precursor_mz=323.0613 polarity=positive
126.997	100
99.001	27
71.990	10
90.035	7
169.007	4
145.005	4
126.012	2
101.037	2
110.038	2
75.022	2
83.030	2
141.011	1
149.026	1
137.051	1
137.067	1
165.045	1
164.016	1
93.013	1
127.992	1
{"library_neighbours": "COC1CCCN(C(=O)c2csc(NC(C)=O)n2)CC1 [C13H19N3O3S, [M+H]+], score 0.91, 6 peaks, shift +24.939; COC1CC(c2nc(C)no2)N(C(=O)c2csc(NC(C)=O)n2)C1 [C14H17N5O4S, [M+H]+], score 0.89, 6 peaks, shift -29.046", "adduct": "[M+H]+", "candidate_formulas": "C13H11FN4O3S (+1.3 ppm), C8H6F4N8O2 (-3.0 ppm), C16H7F5N2 (+3.4 ppm), C10H15N2O8P (-8.0 ppm); 97 CHNOPSFCl formulas within 10 ppm", "formula": "C13H11FN4O3S", "fragments": "169.007 C6H5N2O2S+; 99.001 C3H3N2S+", "smiles": "CC(=O)Nc1nc(C(=O)Nc2ccc(F)c(C(N)=O)c2)cs1", "name": "N-(3-carbamoyl-4-fluorophenyl)-2-acetamido-1,3-thiazole-4-carboxamide", "instrument": "Bruker timsTOF Pro 2", "collision_energy": "60 eV", "ccs": "181.8"}
